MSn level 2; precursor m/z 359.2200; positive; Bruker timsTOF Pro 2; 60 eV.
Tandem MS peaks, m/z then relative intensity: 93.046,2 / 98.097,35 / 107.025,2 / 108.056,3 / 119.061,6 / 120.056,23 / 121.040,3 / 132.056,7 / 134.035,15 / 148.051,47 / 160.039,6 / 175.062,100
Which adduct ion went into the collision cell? [M+H]+
Formula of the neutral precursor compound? C18H26N6O2
2D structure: Cn1cc(-c2n[nH]cc2C(=O)N2CCCC(N3CCOCC3)CC2)cn1
